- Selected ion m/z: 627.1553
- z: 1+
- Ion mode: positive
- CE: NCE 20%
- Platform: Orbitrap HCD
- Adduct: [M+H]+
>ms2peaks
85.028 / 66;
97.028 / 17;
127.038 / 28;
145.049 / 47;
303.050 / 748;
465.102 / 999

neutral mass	626.1483
precursor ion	C27H31O17+
formula	C27H30O17
groups	phenol, alcohol, glycoside, benzene ring
smiles	O=c1c(OC2OC(CO)C(O)C(O)C2O)c(-c2ccc(O)cc2)oc2c(OC3OC(CO)C(O)C(O)C3O)c(O)cc(O)c12
name	Linocinamarin
